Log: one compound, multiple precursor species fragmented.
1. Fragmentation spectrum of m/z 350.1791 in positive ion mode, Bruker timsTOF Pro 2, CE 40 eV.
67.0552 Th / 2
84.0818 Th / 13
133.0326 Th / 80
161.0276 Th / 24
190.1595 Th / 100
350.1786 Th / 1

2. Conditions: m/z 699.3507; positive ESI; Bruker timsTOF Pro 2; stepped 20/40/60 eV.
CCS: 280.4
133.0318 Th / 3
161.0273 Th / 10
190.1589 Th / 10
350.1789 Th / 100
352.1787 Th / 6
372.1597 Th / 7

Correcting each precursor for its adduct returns 349.1718 from 350.1791 as [M+H]+; 349.1717 from 699.3507 as [2M+H]+.
Provide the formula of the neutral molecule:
C19H27NO3S
Fragment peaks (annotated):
from the [2M+H]+ precursor, 350.1789 C19H28NO3S+, 190.1589 C13H20N+, 161.0273 C6H9O3S+, 133.0318 C5H9O2S+
Give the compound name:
4-[4-(3,5-dimethylphenyl)piperidine-1-carbonyl]-1lambda6-thiane-1,1-dione
Tentative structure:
Cc1cc(C)cc(C2CCN(C(=O)C3CCS(=O)(=O)CC3)CC2)c1
